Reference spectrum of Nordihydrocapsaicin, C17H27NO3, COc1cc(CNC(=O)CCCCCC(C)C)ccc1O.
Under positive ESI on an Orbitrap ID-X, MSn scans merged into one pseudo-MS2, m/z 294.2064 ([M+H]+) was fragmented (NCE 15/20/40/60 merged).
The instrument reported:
51.0229:8[C4H3+] 55.0178:2[C3H3O+] 58.0286:5[C2H4NO+] 65.0384:10[C5H5+] 66.0463:37[C5H6+] 77.0384:3[C6H5+] 81.0696:2[C6H9+] 94.0412:51[C6H6O+] 122.0360:32[C7H6O2+] 123.1164:2[C9H15+] 137.0594:100[C8H9O2+] 170.1538:6[C10H20NO+]
